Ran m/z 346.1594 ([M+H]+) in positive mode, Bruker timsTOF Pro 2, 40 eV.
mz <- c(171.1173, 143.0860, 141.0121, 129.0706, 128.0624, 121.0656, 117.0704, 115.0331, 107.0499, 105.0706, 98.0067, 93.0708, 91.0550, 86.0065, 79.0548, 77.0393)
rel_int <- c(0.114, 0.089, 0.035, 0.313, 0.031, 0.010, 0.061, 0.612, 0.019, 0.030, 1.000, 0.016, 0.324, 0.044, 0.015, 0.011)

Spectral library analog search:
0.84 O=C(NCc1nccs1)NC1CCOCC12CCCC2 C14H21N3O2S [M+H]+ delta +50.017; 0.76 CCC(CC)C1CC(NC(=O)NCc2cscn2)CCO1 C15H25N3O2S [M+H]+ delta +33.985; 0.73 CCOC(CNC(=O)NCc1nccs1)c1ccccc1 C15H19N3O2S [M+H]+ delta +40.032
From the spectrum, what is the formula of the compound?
C18H23N3O2S
Are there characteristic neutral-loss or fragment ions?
91.0550 = benzyl/tropylium
Structure, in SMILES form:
O=C(NCc1nccs1)NC(c1ccccc1)C1(CO)CCCC1
